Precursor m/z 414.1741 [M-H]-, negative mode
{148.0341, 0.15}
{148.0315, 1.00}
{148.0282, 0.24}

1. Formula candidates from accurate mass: C15H33N3O6S2 (+0.7 ppm), C14H31FN5O4PS (-1.1 ppm), C21H23F2N5O2 (-1.5 ppm), C11H26F5N7O2S (+6.0 ppm), C17H31F2NO6S (-6.4 ppm); 105 CHNOPSFCl formulas within 10 ppm
2. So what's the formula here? C21H23F2N5O2
3. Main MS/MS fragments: 148.0315 C7H3FN3-
4. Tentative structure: COc1cccc(C(CNC(=O)c2ccc3nnc(C(F)F)n3c2)N2CCCC2)c1
5. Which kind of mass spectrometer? Bruker timsTOF Pro 2
6. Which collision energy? 60 eV
7. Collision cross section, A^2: 205.7
